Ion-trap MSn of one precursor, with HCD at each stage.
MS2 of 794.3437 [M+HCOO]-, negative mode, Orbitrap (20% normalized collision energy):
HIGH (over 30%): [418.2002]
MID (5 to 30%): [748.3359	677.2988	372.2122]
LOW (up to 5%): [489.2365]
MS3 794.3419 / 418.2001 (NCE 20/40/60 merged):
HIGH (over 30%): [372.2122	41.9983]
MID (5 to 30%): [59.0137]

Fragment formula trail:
C40H52N5O10S-, minus C22H20N2O4 gives C18H32N3O6S-
{"formula": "C39H51N5O8S", "smiles": "O=C(CCCCC1SCC2NC(=O)NC21)NCCOCCOCCOCCOCCC(=O)NCCC(=O)N1Cc2ccccc2C#Cc2ccccc21", "name": "DBCO-PEG4-Biotin"}
